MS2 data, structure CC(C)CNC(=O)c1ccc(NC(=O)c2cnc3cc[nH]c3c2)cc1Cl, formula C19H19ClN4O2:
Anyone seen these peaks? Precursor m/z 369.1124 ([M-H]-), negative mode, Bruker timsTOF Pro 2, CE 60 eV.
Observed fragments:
117.0459:1.000 = C7H5N2-
90.0353:0.378 = C6H4N-
234.0675:0.276 = C14H8N3O-
233.0590:0.135
205.0647:0.113
116.0378:0.101 = C7H4N2-
189.1028:0.088 = C11H13N2O-
232.0518:0.055 = C14H6N3O-
CCS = 198.9
